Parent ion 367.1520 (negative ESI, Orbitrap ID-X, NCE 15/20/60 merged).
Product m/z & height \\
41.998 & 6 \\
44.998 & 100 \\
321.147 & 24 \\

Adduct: [M+HCOO]-
Candidate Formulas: C17H26N2S2 (+0.2 ppm), C17H18N6O (-1.3 ppm), C15H28FO2PS (+2.0 ppm), C14H27O6P (-2.3 ppm); 19 CHNOPSFCl formulas within 5 ppm
Formula: C17H18N6O
Fragments: 321.147 C17H17N6O-, 41.998 CNO-
Diagnostic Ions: 41.998 = cyanate
Rdbe: 12
Smiles: c1cccc2nnc(C3CCN(c4ccncc4C(N)=O)CC3)n12
